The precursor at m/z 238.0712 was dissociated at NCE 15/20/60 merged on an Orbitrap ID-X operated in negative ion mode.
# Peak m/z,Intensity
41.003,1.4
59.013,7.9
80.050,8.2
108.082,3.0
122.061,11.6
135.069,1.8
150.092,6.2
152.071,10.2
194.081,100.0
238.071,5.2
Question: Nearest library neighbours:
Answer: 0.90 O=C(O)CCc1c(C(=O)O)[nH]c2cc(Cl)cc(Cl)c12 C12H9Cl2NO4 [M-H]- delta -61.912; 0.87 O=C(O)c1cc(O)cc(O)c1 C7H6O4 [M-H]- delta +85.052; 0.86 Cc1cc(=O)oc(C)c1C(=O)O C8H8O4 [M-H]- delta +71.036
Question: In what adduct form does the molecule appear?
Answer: [M-H]-
Question: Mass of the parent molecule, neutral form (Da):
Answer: 239.0794
Question: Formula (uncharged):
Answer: C11H13NO5
Question: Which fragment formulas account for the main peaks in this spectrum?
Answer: 194.081 C10H12NO3-; 152.071 C8H10NO2-; 150.092 C9H12NO-; 122.061 C7H8NO-; 108.082 C7H10N-; 80.050 C5H6N-; 59.013 C2H3O2-
Question: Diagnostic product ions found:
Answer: 59.013 = acetate or sugar cross-ring ion
Question: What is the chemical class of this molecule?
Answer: Organic oxygen compounds > Organooxygen compounds > Carbonyl compounds
Question: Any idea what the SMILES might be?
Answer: CC(=O)c1[nH]cc(CCC(=O)O)c1CC(=O)O
